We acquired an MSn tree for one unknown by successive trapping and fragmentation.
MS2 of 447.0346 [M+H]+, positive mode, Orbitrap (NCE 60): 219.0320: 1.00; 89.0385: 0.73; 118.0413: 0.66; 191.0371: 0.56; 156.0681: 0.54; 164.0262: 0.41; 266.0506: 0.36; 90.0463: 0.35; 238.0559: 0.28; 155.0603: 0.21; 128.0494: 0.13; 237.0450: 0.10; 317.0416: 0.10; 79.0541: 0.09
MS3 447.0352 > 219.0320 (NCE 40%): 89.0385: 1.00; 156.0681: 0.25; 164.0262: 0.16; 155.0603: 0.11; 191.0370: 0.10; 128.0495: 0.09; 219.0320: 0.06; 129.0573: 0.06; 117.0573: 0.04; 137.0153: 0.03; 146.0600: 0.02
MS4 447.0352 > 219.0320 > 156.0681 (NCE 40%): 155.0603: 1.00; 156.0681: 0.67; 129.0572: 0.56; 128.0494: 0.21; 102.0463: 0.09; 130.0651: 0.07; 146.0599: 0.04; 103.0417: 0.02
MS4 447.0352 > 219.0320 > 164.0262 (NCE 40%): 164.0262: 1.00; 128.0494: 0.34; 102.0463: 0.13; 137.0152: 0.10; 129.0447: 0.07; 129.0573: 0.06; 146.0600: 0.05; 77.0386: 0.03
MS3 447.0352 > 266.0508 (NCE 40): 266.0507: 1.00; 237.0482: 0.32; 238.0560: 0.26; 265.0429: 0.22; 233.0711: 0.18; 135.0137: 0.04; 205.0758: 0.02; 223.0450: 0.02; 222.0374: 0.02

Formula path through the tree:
C19H16ClN4O3S2+ -(C8H8N2O2S2)-> C11H8ClN2O+ -(CClO)-> C10H8N2+
C19H16ClN4O3S2+ -(C8H8N2O2S2)-> C11H8ClN2O+ -(C2HNO)-> C9H7ClN+
FORMULA	C19H15ClN4O3S2
SMILES	CS(=O)(=O)c1ccc2nc(NC(=O)c3cccc(Cn4cc(Cl)cn4)c3)sc2c1
